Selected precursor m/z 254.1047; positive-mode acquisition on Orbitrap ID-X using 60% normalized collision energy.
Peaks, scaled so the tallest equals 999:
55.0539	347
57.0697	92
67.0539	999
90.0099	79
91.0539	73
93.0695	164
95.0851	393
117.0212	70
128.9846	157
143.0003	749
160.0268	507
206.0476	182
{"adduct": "[M+H-H2O]+", "candidate_formulas": "C7H19Cl2N7 (+0.3 ppm), C12H18ClN3O2 (-2.8 ppm), C9H18FNO7 (+4.6 ppm); 10 CHNOPSFCl formulas within 5 ppm", "formula": "C12H18ClN3O2", "diagnostic_ions": "57.0697 = butyl cation", "groups": "alcohol, methoxy, pyrimidine, aryl chloride", "smiles": "COc1ncc(Cl)c(NCC2(O)CCCCC2)n1"}
